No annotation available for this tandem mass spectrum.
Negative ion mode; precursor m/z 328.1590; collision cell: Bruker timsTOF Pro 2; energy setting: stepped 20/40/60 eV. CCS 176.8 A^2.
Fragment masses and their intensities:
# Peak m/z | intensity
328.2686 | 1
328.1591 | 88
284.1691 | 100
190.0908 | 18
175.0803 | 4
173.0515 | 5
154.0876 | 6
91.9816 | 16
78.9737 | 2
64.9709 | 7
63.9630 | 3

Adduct [M-H]- -> M = 328.1590 + 1.0073 = 329.1663 Da
Filtering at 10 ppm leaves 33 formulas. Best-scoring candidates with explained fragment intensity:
C16H27NO4S +0.6 ppm, 100%
C10H28N5O3PS +3.7 ppm, 100%
C9H24FN7O3S +5.3 ppm, 100%
Coverage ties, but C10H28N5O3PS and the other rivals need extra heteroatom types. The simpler C16H27NO4S is right (+0.6 ppm; RDBE 4).
Can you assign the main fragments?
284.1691 C15H26NO2S-, loss of carbon dioxide (CO2)
190.0908 C8H16NO2S-, loss of C8H10O2
154.0876 C8H12NO2-, loss of C8H14O2S
91.9816 CH2NO2S-, loss of C15H24O2
64.9709 HO2S-, loss of C16H25NO2
Portions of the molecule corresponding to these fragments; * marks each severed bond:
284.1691 *C12CCCC1N(S(=O)(=O)CC1(C)CCCCC1)CC2
190.0908 *N(*)S(=O)(=O)CC1(C)CCCCC1
154.0876 *N1CCC2(C(=O)O)CCCC12
Formula C16H27NO4S - structure CC1(CS(=O)(=O)N2CCC3(C(=O)O)CCCC23)CCCCC1.
